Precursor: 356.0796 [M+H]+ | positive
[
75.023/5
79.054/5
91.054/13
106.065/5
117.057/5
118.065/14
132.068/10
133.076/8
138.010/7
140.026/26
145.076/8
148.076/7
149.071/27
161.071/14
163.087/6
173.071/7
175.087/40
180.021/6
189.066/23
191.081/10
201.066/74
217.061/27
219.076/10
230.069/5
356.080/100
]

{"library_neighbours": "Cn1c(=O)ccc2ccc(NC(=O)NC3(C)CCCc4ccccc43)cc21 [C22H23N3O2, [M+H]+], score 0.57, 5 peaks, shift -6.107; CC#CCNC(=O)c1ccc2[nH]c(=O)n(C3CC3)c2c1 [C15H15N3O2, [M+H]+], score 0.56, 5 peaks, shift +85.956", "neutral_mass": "355.0724", "candidate_formulas": "C18H14ClN3O3 (-0.1 ppm), C16H16ClF2N3S (+0.5 ppm), C10H18ClN5O5S (+1.7 ppm); 52 CHNOPSFCl formulas within 5 ppm", "formula": "C18H14ClN3O3", "fragments": "217.061 C11H9N2O3+; 201.066 C11H9N2O2+; 189.066 C10H9N2O2+; 175.087 C10H11N2O+; 161.071 C9H9N2O+; 149.071 C8H9N2O+; 140.026 C7H7ClN+; 118.065 C8H8N+", "groups": "lactam, benzene ring, pyridine, furan, aryl chloride", "smiles": "Cc1cc(C)c2c3c(oc2n1)C(=O)N(c1cccc(Cl)c1)CC(=O)N3", "instrument": "Orbitrap ID-X, MSn scans merged into one pseudo-MS2", "collision_energy": "NCE 20/40/45/60 merged"}
